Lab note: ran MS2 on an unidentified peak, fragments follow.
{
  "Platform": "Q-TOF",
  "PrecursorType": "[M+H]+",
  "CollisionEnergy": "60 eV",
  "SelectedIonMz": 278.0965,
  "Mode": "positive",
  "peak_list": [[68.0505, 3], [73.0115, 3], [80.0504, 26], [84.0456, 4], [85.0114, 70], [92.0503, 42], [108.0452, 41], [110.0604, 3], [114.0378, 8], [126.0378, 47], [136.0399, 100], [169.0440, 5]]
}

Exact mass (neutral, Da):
277.0885
Annotate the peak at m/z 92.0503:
C6H6N+
Neutral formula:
C13H15N3O2S
Output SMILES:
Cc1nc(C)c(CNC(=O)c2cncc(C)c2O)s1
Can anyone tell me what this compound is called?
N-[(2,4-dimethyl-1,3-thiazol-5-yl)methyl]-4-hydroxy-5-methylpyridine-3-carboxamide
